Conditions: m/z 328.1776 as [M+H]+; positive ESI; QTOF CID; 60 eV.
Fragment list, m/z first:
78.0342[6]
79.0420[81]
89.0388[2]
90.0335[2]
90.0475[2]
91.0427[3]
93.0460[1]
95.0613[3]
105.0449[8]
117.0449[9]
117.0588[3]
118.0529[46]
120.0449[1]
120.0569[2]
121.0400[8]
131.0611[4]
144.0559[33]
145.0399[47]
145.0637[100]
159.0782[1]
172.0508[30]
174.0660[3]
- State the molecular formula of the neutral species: C17H21N5O2
- Structure, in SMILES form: CC(C)CC1C(=O)NCCN1C(=O)c1cnn(-c2ccncc2)c1
